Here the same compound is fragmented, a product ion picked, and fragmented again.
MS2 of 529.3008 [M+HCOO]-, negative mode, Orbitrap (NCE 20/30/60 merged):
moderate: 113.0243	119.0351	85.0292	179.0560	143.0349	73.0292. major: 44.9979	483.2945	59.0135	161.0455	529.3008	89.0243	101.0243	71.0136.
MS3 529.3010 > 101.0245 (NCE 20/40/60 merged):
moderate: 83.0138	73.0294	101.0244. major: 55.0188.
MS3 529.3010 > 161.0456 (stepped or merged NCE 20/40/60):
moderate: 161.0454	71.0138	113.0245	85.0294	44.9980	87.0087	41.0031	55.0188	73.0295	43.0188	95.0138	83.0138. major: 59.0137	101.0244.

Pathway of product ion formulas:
C27H45O10- -(C23H40O7)-> C4H5O3-
C27H45O10- -(C21H36O5)-> C6H9O5-
Formula: C26H44O8
Class: Lipids and lipid-like molecules > Prenol lipids > Terpene glycosides
Np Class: Terpenoids; Diterpenoids
Smiles: C1(O)C(CO)OC(OC2CC3C(C)(C)C(O)CCC3(C)C(CCC(C)=CCO)C2=C)C(O)C1O
